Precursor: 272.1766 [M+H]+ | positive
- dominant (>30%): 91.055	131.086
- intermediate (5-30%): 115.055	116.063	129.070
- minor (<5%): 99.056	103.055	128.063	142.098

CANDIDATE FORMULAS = C16H21N3O (+3.2 ppm), C11H21F4N3 (+8.0 ppm), C13H25N3OS (-9.3 ppm); 9 CHNOPSFCl formulas within 10 ppm
FORMULA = C16H21N3O
FRAGMENTS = 131.086 C10H11+; 129.070 C10H9+; 116.063 C9H8+; 115.055 C9H7+; 91.055 C7H7+
SMILES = CC(=Cc1ccccc1)CN1CCN2C(=O)NCC2C1
INSTRUMENT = Bruker timsTOF Pro 2
COLLISION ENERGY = 40 eV
CCS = 172.2
